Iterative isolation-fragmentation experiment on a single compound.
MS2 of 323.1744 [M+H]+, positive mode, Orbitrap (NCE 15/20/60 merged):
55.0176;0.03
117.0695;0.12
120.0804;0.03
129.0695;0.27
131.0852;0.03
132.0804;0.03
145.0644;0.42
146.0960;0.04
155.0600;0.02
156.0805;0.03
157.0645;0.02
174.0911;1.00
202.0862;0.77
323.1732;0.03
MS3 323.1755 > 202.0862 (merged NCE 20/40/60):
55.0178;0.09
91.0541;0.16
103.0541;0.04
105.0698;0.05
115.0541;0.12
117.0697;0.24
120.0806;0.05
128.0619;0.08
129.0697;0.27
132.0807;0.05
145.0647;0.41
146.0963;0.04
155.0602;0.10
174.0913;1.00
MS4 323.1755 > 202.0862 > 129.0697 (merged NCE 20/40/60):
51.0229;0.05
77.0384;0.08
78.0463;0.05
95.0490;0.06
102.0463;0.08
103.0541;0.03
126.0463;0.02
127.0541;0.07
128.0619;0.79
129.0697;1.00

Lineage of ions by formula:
C20H23N2O2+ -(C8H11N)-> C12H12NO2+ -(C2H3NO2)-> C10H9+
Empirical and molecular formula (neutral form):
C20H22N2O2
Suggested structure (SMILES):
c1ccccc1C1CC(=O)N(CC(=O)Nc2ccc(C)c(C)c2)C1
